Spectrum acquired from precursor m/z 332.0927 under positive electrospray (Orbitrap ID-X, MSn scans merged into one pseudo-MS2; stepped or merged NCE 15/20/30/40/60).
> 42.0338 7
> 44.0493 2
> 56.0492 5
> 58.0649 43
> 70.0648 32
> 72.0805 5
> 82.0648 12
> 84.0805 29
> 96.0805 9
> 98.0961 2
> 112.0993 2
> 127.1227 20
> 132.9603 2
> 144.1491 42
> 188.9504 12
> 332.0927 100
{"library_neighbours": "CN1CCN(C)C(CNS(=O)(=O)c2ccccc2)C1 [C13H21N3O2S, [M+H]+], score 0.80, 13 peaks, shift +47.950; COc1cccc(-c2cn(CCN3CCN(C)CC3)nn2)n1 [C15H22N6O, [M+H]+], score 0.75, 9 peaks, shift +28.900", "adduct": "[M+H]+", "neutral_mass": "331.0854", "candidate_formulas": "C14H19Cl2N3O2 (0.0 ppm), C13H19ClN3O3P (+0.5 ppm), C20H13NO4 (+2.9 ppm), C11H20Cl2FN3O3 (-3.5 ppm), C11H23FNO3PS2 (+4.0 ppm); 37 CHNOPSFCl formulas within 5 ppm", "formula": "C14H19Cl2N3O2", "smiles": "CN1CCN(C)C(CNC(=O)c2c(O)cc(Cl)cc2Cl)C1"}
